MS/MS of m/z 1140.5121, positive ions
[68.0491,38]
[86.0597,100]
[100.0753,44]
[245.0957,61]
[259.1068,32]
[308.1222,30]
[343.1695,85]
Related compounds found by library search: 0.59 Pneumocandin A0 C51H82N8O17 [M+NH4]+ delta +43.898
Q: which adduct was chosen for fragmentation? [M+H]+
Candidate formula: C58H73N7O17
Which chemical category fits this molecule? Organic acids and derivatives > Carboxylic acids and derivatives > Amino acids, peptides, and analogues
Functional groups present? amide; lactam; phenol; alcohol; benzene ring; pyrrolidine
What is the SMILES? c1cc(C(=O)NC2CC(O)C(O)NC(=O)C3C(O)C(C)CN3C(=O)C(C(C)O)NC(=O)C(C(O)C(O)c3ccc(O)cc3)NC(=O)C3CC(O)CN3C(=O)C(C(C)O)NC2=O)ccc1-c1ccc(-c2ccc(OCCCCC)cc2)cc1
Substance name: Anidulafungin
Which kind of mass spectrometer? Orbitrap ID-X
Energy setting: stepped or merged NCE 15/20/30/60
